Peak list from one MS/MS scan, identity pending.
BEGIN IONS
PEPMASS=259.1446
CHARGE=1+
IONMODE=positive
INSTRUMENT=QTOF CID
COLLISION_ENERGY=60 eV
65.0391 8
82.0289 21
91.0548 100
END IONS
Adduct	[M+H]+
Formula	C15H18N2O2
Groups	amide, benzene ring
Name	3-methyl-N-(4-phenylbutan-2-yl)-1,2-oxazole-5-carboxamide
Smiles	Cc1cc(C(=O)NC(C)CCc2ccccc2)on1
